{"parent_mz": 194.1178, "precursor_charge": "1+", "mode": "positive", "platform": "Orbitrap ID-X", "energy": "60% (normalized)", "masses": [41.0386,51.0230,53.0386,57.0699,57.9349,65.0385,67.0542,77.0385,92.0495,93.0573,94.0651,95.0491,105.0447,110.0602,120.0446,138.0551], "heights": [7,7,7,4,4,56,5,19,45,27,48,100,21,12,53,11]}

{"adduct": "[M+H]+", "formula": "C11H15NO2", "smiles": "CCCCOC(=O)c1ccc(N)cc1", "name": "Butyl 4-aminobenzoate"}
